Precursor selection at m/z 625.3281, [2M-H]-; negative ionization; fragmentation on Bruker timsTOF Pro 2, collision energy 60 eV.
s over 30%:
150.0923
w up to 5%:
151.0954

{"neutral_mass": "313.1678", "formula": "C19H23NO3", "precursor_ion": "C38H45N2O6-", "smiles": "CC(CNC(=O)C1CC2C=CC1CC2)(C(=O)O)c1ccccc1"}
